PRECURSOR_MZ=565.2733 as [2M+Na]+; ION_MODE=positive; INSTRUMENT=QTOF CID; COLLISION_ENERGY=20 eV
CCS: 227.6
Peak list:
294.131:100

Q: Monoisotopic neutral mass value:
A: 271.1420
Q: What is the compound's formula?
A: C13H21NO5
Q: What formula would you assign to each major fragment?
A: 294.131 C13H21NNaO5+
Q: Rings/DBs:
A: 4
